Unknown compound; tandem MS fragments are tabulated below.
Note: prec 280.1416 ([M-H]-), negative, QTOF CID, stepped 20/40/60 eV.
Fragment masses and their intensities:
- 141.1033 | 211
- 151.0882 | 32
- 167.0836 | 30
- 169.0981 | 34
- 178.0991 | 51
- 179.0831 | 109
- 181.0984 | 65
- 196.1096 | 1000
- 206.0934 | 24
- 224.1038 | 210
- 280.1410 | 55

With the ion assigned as [M-H]-, the free molecule has mass 280.1416 + 1.0073 = 281.1489.
For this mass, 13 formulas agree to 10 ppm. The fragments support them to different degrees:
C12H19N5O3 +0.3 ppm, 100%
C10H21F2N5S +1.1 ppm, 84%
C7H20ClN9O +3.4 ppm, 100%
C10H18F3N5O +9.0 ppm, 89%
Parsimony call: C12H19N5O3 (+0.3 ppm, RDBE 6) beats C7H20ClN9O, which covers the fragments equally but needs more heteroatom kinds.
Fragments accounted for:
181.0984 C9H13N2O2-, loss of C3H5N3O
169.0981 C8H13N2O2-, loss of C4H5N3O
167.0836 C8H11N2O2-, loss of C4H7N3O
151.0882 C8H11N2O-, loss of C4H7N3O2
141.1033 C7H13N2O-, loss of C5H5N3O2
Substructure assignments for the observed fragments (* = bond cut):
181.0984 *CC(=O)NC1(C(N)=O)CCCCC1
169.0981 *C(=O)NC1(C(N)=O)CCCCC1
167.0836 *C(=O)NC1(C(N)=O)CCCCC1
141.1033 *NC1(C(N)=O)CCCCC1
Candidate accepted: Cn1cnn(CC(=O)NC2(C(N)=O)CCCCC2)c1=O, C12H19N5O3.
